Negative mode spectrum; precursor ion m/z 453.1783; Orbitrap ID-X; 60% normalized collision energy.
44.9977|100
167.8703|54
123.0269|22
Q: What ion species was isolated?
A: [M+HCOO]-
Q: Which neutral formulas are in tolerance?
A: C22H24N4O4 (+0.8 ppm), C19H28ClF3N2O2 (+2.3 ppm), C13H31Cl2FN6O3 (-4.3 ppm); 64 CHNOPSFCl formulas within 5 ppm
Q: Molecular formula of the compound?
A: C22H24N4O4
Q: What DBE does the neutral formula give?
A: 13
Q: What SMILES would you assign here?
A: COc1ccc(-c2noc(C3CCCN3C(=O)NCc3cccc(OC)c3)n2)cc1
Q: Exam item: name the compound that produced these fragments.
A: 2-[3-(4-METHOXYPHENYL)-1,2,4-OXADIAZOL-5-YL]-N-[(3-METHOXYPHENYL)METHYL]PYRROLIDINE-1-CARBOXAMIDE
